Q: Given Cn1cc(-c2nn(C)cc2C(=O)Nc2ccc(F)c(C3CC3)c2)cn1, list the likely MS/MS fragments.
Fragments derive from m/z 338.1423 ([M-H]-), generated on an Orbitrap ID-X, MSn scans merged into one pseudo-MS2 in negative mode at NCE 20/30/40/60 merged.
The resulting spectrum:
50.003 <10.3>(C3N-) 64.007 <7.4>(C3N2-) 90.010 <9.1> 90.035 <5.4>(C6H4N-) 104.025 <8.2>(C5H2N3-) 106.041 <6.7>(C5H4N3-) 119.049 <14.0> 150.072 <100.0>(C9H9FN-) 154.087 <7.4> 187.062 <5.7>(C9H7N4O-) 278.140 <5.7> 338.142 <33.6>(C18H17FN5O-)
